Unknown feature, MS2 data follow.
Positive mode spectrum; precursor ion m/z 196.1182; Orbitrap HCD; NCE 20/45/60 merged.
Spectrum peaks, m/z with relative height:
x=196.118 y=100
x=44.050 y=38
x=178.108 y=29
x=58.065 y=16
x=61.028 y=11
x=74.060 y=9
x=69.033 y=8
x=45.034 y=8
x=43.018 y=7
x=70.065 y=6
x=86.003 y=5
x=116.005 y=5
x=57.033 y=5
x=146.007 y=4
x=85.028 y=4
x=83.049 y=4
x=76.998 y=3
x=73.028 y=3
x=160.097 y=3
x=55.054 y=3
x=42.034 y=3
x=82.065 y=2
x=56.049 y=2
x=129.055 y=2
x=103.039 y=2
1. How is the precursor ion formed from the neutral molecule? [M+H]+
2. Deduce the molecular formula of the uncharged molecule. C7H17NO5
3. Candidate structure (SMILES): CNCC(O)C(O)C(O)C(O)CO
4. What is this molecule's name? meglumine
